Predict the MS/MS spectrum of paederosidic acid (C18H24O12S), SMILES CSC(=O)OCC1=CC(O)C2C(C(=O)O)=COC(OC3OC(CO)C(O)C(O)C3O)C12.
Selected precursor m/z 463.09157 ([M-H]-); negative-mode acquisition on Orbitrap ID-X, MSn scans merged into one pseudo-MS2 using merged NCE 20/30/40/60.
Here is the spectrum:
46.99584 (98, CH3S-), 55.01879 (68, C3H3O-), 59.01326 (93, C2H3O2-), 71.01339 (42, C3H3O2-), 89.02379 (44, C3H5O3-), 119.05018 (47, C8H7O-), 121.02937 (35, C7H5O2-), 129.03451 (32, C9H5O-), 147.04502 (100, C9H7O2-), 165.05522 (41, C9H9O3-), 283.02743 (34, C12H11O6S-), 463.09132 (43, C18H23O12S-)
